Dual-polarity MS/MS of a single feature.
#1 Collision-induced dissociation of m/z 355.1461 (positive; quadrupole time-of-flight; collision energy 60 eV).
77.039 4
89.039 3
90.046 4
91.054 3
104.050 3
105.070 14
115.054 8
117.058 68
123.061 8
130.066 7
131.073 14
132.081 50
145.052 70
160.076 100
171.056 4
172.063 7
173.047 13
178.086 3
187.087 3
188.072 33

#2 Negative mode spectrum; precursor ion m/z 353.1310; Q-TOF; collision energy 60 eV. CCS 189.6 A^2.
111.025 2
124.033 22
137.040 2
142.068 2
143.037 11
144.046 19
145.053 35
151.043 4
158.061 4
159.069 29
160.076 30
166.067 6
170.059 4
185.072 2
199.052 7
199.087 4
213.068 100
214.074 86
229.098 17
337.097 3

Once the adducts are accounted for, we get 354.1388 from 355.1461 as [M+H]+; 354.1383 from 353.1310 as [M-H]-.
Formula: C20H19FN2O3. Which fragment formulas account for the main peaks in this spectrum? from the [M+H]+ precursor, 160.076 C10H10NO+; 145.052 C9H7NO+; 132.081 C9H10N+; 131.073 C9H9N+; 117.058 C8H7N+. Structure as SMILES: CC1(C)C(=O)Nc2cc(C(=O)N3CCOc4cccc(F)c4C3)ccc21.
